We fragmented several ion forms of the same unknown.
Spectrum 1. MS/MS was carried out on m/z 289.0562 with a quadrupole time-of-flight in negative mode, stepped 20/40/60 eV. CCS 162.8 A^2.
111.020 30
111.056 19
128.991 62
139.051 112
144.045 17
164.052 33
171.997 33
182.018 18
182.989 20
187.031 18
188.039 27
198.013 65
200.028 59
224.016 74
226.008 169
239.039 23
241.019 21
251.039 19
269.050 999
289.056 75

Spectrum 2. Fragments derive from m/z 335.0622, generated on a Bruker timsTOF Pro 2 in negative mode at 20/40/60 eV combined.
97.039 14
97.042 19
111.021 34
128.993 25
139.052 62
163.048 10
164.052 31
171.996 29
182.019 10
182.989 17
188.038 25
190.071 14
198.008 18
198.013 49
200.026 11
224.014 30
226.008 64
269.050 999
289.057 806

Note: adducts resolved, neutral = 290.0635 from 289.0562 as [M-H]-; 290.0640 from 335.0622 as [M+HCOO]-.
Anyone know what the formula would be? C12H13ClF2N2O2. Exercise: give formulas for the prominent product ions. from the [M+HCOO]- precursor, 289.057 C12H12ClF2N2O2-, 269.050 C12H11ClFN2O2-, 198.013 C9H6ClFNO-, 164.052 C9H7FNO-. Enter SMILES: CC(NC(=O)c1ccc(F)c(Cl)c1)C(=O)NCCF. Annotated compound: 2-[(3-chloro-4-fluorophenyl)formamido]-N-(2-fluoroethyl)propanamide.
